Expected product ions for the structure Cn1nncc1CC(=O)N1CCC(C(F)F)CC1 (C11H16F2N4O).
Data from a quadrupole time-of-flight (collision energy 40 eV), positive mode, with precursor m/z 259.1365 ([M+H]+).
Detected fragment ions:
79.055 = 26
82.029 = 30
96.056 = 27
97.064 = 215
99.061 = 24
100.056 = 25
124.051 = 1000
136.094 = 81
160.094 = 37
162.073 = 28
259.137 = 144
CCS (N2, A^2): 160.0
